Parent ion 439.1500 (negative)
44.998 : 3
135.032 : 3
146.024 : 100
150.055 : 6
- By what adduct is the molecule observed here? [M+HCOO]-
- Formulas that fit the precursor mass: C17H28ClF5S (-0.6 ppm), C22H22N2O5 (-2.7 ppm), C12H23ClF4N6O2 (+2.7 ppm); 68 CHNOPSFCl formulas within 5 ppm
- Chemical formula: C22H22N2O5
- Major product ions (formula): 150.055 C8H8NO2-, 146.024 C8H4NO2-, 44.998 CHO2-
- Identified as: methyl 4-{[6-(1,3-dioxo-1,3-dihydro-2H-isoindol-2-yl)hexanoyl]amino}benzoate
- Resolved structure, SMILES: C(CCCC(=O)Nc1ccc(C(=O)OC)cc1)CN1C(=O)c2ccccc2C1=O
- Instrument: Orbitrap ID-X
- CE: NCE 60%
